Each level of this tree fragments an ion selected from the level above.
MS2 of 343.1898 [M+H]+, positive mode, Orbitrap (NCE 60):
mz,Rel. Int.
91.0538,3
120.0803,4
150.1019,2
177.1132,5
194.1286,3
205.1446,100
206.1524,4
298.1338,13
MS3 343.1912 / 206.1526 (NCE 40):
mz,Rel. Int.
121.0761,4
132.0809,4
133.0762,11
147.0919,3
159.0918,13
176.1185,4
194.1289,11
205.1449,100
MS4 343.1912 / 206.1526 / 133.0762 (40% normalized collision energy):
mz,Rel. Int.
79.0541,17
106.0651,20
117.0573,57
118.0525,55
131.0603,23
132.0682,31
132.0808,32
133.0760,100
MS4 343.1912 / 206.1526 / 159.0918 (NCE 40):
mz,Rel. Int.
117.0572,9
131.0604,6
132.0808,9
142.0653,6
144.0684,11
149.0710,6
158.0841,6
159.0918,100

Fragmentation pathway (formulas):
C14H27N6O2S+, minus C3H9N2O2S gives C11H18N4+, minus C3H9N2 gives C8H9N2+
C14H27N6O2S+, minus C3H9N2O2S gives C11H18N4+, minus CH7N2 gives C10H11N2+
formula: C14H26N6O2S
class: Organic nitrogen compounds > Organonitrogen compounds > Amines
smiles: Cc1cc(N2CCCCC2)nc(NCCNS(=O)(=O)N(C)C)n1
